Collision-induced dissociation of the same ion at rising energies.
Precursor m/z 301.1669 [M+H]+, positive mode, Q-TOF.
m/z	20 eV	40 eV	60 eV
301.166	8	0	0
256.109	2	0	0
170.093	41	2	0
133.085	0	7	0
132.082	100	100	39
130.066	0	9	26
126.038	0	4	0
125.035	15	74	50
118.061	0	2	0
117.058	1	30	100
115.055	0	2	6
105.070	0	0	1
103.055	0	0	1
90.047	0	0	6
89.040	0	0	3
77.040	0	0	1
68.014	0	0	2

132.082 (C9H10N+) dominates at low energy and 117.058 (C8H7N+) at high energy.
Formula:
C16H20N4O2
Write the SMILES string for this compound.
CCN(C(=O)c1cc(O)n(C)n1)C1CCCc2cccnc21
Which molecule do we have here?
N-ethyl-5-hydroxy-1-methyl-N-(5,6,7,8-tetrahydroquinolin-8-yl)-1H-pyrazole-3-carboxamide
